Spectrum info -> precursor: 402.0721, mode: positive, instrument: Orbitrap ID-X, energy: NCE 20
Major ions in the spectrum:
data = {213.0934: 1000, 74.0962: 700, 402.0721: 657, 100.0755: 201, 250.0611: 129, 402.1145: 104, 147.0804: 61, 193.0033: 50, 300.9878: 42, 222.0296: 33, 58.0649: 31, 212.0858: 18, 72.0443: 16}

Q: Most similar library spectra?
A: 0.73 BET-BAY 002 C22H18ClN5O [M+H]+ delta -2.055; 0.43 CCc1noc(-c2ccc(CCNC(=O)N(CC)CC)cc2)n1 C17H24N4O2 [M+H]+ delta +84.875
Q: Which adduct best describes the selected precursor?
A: [M+H]+
Q: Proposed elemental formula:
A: C16H20ClN3O3S2
